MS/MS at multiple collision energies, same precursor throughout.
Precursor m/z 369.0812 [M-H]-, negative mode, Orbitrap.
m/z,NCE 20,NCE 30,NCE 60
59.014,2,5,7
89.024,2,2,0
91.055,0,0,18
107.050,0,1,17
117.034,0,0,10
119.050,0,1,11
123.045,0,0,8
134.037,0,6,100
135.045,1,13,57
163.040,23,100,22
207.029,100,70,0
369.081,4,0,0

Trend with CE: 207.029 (C10H7O5-) dominant early, 134.037 (C8H6O2-) dominant late.
Peak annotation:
207.029 C10H7O5-; 163.040 C9H7O3-; 135.045 C8H7O2-; 134.037 C8H6O2-; 119.050 C8H7O-; 117.034 C8H5O-; 107.050 C7H7O-
Based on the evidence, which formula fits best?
C16H18O10
Annotated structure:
O=C(O)C=Cc1cc2c(cc1OC1OC(CO)C(O)C(O)C1O)OCO2
Name:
Thyrsifloside
